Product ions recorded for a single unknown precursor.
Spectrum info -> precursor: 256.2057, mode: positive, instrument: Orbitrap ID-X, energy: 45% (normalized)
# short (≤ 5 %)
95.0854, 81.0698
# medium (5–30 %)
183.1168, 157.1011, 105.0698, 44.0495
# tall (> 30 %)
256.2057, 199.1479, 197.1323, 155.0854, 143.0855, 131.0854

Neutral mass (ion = [M+H]+): 256.2057 - 1.0073 = 255.1984 Da.
Candidate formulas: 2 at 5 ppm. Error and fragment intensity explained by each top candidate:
C8H23F2N7 +0.5 ppm, 69%
C18H25N -1.1 ppm, 100%
Given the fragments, C18H25N is the most plausible formula (-1.1 ppm; RDBE 7).
Main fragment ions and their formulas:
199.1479 C15H19+, loss of C3H7N
197.1323 C15H17+, loss of C3H9N
157.1011 C12H13+, loss of C6H13N
155.0854 C12H11+, loss of C6H15N
143.0855 C11H11+, loss of C7H15N
131.0854 C10H11+, loss of C8H15N
44.0495 C2H6N+, loss of C16H20
The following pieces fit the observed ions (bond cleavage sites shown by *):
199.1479 *C1Cc2ccc(C)cc2C2(*)CCCCC12
197.1323 *C1Cc2ccc(C)cc2C2(*)CCCCC12
What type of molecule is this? Alkaloids and derivatives > Morphinans
Structure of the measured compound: N,3-Dimethylmorphinan, C18H25N, Cc1ccc2c(c1)C13CCCCC1C(C2)N(C)CC3.
